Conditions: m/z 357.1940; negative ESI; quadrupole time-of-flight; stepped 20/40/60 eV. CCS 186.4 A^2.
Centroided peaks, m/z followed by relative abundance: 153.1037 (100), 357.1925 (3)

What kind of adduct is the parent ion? [M-H]-. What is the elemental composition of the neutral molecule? C19H26N4O3. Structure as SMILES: CN(Cc1ccccc1)C(=O)CNC(=O)N1CCCC1C(=O)NC1CC1.
